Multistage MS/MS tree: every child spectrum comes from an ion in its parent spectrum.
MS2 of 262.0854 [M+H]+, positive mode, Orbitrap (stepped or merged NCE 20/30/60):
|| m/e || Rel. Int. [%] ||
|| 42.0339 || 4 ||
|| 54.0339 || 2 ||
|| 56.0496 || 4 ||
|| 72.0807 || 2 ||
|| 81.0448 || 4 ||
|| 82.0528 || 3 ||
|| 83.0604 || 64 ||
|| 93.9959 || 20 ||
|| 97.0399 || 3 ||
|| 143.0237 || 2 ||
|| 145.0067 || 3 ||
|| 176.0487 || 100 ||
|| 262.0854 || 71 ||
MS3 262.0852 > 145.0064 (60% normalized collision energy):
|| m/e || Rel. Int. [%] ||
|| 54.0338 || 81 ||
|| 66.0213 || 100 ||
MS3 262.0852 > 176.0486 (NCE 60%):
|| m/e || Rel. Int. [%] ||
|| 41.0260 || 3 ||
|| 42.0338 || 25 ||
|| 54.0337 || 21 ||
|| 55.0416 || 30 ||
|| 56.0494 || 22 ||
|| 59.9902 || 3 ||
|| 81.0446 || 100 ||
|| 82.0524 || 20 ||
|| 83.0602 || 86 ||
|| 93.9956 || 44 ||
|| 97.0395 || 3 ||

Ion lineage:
C9H16N3O4S+ -(C5H11NO2)-> C4H5N2O2S+
C9H16N3O4S+ -(C4H6O2)-> C5H10N3O2S+
Q: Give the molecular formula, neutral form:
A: C9H15N3O4S
Q: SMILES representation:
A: CN(C(C)(C)C(=O)O)S(=O)(=O)c1ccnn1C
